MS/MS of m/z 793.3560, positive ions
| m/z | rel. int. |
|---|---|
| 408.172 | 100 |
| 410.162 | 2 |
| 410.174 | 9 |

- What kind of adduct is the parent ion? [2M+Na]+
- Top-ranked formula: C21H27N3O2S
- Instrument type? Bruker timsTOF Pro 2
- Which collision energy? stepped 20/40/60 eV
